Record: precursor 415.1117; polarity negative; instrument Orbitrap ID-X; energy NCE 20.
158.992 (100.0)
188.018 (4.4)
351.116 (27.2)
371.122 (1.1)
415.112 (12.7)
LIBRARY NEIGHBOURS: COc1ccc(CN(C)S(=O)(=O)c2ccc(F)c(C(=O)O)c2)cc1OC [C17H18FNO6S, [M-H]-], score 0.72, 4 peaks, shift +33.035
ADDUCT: [M-H]-
NEUTRAL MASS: 416.1206
FORMULA: C21H21FN2O4S
FRAGMENTS: 188.018 C7H7FNO2S-; 158.992 C6H4FO2S-
SMILES: CN(C1CCc2c(CC(=O)O)c3ccccc3n2C1)S(=O)(=O)c1ccc(F)cc1
